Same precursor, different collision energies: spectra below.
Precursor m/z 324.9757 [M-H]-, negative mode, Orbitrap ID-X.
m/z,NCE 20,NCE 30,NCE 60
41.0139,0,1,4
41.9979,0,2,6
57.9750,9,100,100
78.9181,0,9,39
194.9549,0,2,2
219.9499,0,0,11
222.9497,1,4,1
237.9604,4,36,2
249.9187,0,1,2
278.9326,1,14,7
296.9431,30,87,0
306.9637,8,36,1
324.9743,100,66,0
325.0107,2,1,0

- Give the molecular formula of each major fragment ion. 306.9637 C11H8BrN4S-; 296.9431 C9H6BrN4OS-; 278.9326 C9H4BrN4S-; 219.9499 C8H3BrN3-; 78.9181 Br-
- Top-ranked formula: C11H11BrN4OS
- Annotation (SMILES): CCSc1nc(=O)c(-c2cc(Br)ccc2N)n[nH]1
